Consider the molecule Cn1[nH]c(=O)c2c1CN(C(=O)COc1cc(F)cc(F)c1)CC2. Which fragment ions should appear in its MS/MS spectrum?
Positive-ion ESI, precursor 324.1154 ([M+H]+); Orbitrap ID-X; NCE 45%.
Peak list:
mass/charge  norm. int.
108.044  4
109.076  3
125.071  18
125.095  3
136.063  5
137.071  13
138.066  11
143.030  3
152.082  100
153.090  15
154.097  3
180.077  3
